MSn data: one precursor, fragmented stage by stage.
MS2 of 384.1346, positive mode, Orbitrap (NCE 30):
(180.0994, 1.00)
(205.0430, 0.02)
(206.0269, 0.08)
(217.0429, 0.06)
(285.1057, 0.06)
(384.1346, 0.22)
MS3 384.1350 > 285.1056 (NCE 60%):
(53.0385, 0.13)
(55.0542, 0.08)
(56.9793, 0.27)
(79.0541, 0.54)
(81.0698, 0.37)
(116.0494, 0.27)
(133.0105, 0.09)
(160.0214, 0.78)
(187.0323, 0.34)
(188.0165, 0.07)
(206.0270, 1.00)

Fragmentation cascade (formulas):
C18H21F3N3OS+ -(C2H4F3N)-> C16H17N2OS+
Adduct	[M+H]+
Formula	C18H20F3N3OS
Smiles	O=C(NCC1CCN(CC(F)(F)F)CC1)c1csc(-c2ccccc2)n1
